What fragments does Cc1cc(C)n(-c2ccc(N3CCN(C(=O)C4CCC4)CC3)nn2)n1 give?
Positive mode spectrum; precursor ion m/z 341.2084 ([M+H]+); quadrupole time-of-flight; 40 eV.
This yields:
DOMINANT: 259.167,216.126
INTERMEDIATE: 242.141,218.141,97.077
MINOR: 313.177,272.151,190.110,175.099,134.072
Collision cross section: 190.0
